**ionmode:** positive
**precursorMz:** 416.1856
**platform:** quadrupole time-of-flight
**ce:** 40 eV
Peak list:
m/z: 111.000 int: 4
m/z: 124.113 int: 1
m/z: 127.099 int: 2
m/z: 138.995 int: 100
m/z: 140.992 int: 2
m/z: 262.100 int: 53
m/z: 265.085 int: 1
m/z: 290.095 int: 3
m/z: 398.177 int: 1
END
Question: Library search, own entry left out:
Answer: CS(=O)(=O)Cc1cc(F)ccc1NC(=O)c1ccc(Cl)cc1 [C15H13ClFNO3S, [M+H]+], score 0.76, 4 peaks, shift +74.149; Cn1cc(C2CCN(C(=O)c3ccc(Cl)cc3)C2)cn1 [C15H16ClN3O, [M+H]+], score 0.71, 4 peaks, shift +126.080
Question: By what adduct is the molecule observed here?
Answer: [M+H]+
Question: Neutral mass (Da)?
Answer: 415.1775
Question: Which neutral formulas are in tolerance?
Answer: C21H26ClN5O2 (+2.0 ppm), C10H25F4N7O6 (-4.6 ppm), C16H32ClFN3O4P (-4.8 ppm); 108 CHNOPSFCl formulas within 10 ppm
Question: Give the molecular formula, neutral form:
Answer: C21H26ClN5O2
Question: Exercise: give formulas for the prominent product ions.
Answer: 262.100 C15H17ClNO+; 138.995 C7H4ClO+; 111.000 C6H4Cl+
Question: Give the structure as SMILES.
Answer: Clc1cccc(C(=O)N2C(C(=O)NCc3nncn3CC)CC3CCCCC32)c1
Question: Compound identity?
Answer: 1-(3-chlorobenzoyl)-N-[(4-ethyl-4H-1,2,4-triazol-3-yl)methyl]-octahydro-1H-indole-2-carboxamide
